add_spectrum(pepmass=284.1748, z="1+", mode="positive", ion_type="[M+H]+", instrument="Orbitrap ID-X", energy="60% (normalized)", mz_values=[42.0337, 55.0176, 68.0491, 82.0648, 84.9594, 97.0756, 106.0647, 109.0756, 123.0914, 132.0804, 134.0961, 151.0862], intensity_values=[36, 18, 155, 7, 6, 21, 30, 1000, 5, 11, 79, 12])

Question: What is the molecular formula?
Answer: C17H21N3O
Question: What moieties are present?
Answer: amide, benzene ring, pyrazole
Question: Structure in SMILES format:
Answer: O=C(CCc1c(C)n[nH]c1C)N1CC(C)c2ccccc21
